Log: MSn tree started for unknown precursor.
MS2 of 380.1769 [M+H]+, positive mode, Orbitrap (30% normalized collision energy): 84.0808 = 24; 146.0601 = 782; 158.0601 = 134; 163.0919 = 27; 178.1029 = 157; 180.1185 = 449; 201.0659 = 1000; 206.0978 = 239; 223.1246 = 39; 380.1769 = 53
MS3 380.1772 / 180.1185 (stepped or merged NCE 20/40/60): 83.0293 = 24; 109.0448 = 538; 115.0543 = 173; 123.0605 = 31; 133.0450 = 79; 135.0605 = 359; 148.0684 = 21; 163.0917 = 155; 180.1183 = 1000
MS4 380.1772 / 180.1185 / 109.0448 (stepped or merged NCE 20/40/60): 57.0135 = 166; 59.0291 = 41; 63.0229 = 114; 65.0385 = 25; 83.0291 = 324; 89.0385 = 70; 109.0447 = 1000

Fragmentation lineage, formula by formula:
C22H23FN3O2+, minus C11H8N2O2 gives C11H15FN+, minus C4H9N gives C7H6F+
{"formula": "C22H22FN3O2", "smiles": "O=C(NCc1c[nH]c(=O)c2ccccc12)N1CCCCC1c1ccc(F)cc1"}
